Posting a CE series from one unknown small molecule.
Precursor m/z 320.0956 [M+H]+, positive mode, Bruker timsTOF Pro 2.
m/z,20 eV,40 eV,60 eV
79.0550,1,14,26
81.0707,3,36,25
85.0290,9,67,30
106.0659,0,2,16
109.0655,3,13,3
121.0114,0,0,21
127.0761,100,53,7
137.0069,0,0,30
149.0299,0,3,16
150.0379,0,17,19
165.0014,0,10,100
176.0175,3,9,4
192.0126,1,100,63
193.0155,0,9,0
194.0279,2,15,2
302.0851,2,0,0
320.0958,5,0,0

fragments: 194.0279 C9H8NO2S+, 192.0126 C9H6NO2S+, 150.0379 C8H8NS+, 149.0299 C8H7NS+, 127.0761 C7H11O2+, 109.0655 C7H9O+, 106.0659 C7H8N+, 85.0290 C4H5O2+
formula: C16H17NO4S
name: 5-[3-(oxolan-2-yl)propanamido]-1-benzothiophene-2-carboxylic acid
smiles: O1CCCC1CCC(=O)Nc1ccc2sc(C(=O)O)cc2c1
